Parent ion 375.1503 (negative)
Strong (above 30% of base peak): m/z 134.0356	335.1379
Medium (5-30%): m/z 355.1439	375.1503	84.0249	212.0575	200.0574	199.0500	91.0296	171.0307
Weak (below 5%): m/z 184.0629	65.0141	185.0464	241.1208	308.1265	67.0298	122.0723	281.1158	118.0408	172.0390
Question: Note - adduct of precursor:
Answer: [M-H]-
Question: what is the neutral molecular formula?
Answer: C16H18F2N8O
Question: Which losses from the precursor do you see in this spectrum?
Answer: FH (hydrogen fluoride) to 355.1439
Question: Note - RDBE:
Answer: 11
Question: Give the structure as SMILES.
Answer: O=C(Nc1cnn(Cc2nnc3n2CCCC3)c1)c1ccnn1CC(F)F
Question: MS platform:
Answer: Orbitrap ID-X
Question: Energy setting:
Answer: stepped or merged NCE 15/20/30/60
